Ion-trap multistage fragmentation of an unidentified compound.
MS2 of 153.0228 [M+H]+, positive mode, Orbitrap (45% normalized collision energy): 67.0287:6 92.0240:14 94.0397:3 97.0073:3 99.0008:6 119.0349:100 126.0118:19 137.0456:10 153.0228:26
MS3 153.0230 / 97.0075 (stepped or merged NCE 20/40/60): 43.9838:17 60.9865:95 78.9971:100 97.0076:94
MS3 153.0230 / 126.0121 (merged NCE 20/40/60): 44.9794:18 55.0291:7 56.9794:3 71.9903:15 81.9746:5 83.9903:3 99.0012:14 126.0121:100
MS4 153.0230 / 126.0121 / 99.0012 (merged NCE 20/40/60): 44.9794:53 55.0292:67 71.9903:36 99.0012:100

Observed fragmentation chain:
C5H5N4S+, minus CHN gives C4H4N3S+, minus CHN gives C3H3N2S+
{"formula": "C5H4N4S", "smiles": "n1cnc(S)c2[nH]cnc12", "name": "mercaptopurine"}
